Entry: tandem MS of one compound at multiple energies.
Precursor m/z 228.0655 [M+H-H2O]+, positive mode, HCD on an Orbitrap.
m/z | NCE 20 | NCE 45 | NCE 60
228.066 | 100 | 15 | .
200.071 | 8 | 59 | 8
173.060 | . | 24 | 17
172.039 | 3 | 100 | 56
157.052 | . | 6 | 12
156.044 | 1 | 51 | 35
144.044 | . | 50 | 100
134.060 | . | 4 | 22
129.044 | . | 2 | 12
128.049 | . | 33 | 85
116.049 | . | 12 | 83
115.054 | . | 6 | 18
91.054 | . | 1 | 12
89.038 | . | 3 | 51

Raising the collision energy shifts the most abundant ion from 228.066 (C13H10NO3+) to 144.044 (C9H6NO+).
{"formula": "C13H11NO4", "smiles": "O=C(O)c1c[nH]cc1-c1ccc2c(c1)OCCO2"}
